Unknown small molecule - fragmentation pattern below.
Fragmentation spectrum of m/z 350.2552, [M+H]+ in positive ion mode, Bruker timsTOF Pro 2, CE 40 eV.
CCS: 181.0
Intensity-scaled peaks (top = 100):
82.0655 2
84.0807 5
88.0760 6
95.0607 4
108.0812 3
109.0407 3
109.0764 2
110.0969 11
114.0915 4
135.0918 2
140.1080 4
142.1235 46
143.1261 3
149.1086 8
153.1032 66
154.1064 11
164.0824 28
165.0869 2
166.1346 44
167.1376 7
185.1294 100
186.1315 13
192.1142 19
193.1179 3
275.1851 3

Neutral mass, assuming [M+H]+: 350.2552 - 1.0073 = 349.2479 Da.
Exam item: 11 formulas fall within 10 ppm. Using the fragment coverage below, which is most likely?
C18H31N5O2 +0.4 ppm, 90%
C16H30F3N5 +7.4 ppm, 64%
C13H29F2N9 -9.9 ppm, 63%
The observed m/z 185.1294 matches C9H17N2O2+, which is contained in C18H31N5O2 and absent from C16H30F3N5.
With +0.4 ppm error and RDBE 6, C18H31N5O2 fits the fragments better than the alternatives.
Candidate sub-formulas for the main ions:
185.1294 C9H17N2O2+, loss of C9H15N3
166.1346 C9H16N3+, loss of C9H16N2O2
164.0824 C8H10N3O+, loss of C10H22N2O
153.1032 C8H13N2O+, loss of C10H19N3O
142.1235 C8H16NO+, loss of C10H16N4O
Pieces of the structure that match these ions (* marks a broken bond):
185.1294 *C(=O)NC1CCN(CCOC)CC1
166.1346 *N1CCC(c2cncn2C)CC1
153.1032 *CCN1CCC(NC(*)=O)CC1
142.1235 *C1CCN(CCOC)CC1
Result: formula C18H31N5O2, SMILES COCCN1CCC(NC(=O)N2CCC(c3cncn3C)CC2)CC1
